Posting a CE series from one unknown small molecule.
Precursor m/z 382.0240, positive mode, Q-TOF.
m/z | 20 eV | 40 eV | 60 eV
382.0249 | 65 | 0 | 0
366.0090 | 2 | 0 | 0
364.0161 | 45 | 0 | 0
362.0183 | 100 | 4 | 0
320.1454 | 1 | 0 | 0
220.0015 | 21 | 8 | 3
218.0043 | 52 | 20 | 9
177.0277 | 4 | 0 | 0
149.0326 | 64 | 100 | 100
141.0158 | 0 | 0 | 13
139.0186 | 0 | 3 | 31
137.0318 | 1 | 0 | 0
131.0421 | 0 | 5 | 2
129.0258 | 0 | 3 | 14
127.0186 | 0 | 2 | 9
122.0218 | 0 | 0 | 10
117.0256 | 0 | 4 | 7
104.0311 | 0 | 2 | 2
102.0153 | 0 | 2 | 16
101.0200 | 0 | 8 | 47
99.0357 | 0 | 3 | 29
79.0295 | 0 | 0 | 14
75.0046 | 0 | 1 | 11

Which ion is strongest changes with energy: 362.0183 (C13H11ClF2N3O3S+) at the low end, 149.0326 (C5H4F3N2+) at the high end.
Fragmented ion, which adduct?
[M+H]+
Can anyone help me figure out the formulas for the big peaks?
362.0183 C13H11ClF2N3O3S+, 149.0326 C5H4F3N2+, 129.0258 C5H3F2N2+, 102.0153 C4H2F2N+, 99.0357 C4H4FN2+, 79.0295 C4H3N2+
Write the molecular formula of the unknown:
C13H11ClF3N3O3S
Translate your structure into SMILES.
CS(=O)(=O)c1ccc(Cl)c(NC(=O)Cn2ccc(C(F)(F)F)n2)c1
